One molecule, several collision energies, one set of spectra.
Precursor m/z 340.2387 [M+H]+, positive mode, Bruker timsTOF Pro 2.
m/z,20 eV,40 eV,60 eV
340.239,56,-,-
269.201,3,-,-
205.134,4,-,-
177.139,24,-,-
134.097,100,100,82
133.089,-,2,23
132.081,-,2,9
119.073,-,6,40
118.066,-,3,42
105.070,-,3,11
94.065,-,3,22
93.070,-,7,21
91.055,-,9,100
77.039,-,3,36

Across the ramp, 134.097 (C9H12N+) is the base peak at the low end and 91.055 (C7H7+) at the high end.
Question: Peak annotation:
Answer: 177.139 C11H17N2+; 134.097 C9H12N+; 133.089 C9H11N+; 119.073 C8H9N+; 118.066 C8H8N+; 105.070 C8H9+; 93.070 C7H9+; 91.055 C7H7+
Question: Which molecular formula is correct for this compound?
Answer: C21H29N3O
Question: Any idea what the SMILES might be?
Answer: CCc1cccc(C)c1NC(=O)CN(C)Cc1cccc(N(C)C)c1
